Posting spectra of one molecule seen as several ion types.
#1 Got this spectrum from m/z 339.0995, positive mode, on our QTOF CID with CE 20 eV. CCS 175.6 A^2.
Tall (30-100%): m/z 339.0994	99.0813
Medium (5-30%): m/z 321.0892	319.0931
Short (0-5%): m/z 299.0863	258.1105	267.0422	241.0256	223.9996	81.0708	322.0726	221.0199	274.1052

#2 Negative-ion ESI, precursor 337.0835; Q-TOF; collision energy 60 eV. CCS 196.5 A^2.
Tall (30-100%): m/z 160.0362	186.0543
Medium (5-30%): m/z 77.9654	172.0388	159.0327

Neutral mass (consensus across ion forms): 338.0922 from 339.0995 as [M+H]+, 338.0908 from 337.0835 as [M-H]-
Give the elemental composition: C13H17F3N2O3S
Main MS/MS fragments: from the [M+H]+ precursor, 321.0892 C13H16F3N2O2S+; 319.0931 C13H17F2N2O3S+; 299.0863 C13H16FN2O3S+; 258.1105 C13H15F3NO+; 99.0813 C6H11O+
Candidate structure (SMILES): CC(Nc1ccc(S(N)(=O)=O)c(C(F)(F)F)c1)C1CCCO1
